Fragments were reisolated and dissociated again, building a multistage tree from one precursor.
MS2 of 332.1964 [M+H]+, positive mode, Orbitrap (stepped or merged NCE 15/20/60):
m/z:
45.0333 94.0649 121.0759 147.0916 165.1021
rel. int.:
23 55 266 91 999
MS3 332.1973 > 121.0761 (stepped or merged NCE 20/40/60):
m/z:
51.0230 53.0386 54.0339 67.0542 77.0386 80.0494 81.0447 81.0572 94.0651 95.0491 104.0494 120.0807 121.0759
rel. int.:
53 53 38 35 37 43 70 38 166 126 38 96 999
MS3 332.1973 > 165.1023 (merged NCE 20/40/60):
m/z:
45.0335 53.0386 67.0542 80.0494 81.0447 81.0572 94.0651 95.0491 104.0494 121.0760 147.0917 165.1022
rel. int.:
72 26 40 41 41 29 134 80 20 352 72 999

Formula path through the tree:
C18H26N3O3+ -(C11H17NO3)-> C7H9N2+
C18H26N3O3+ -(C9H13NO2)-> C9H13N2O+
Give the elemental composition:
C18H25N3O3
Report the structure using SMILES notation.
COc1ccc(OC)c(CNC2CCCc3c2cnn3CCO)c1
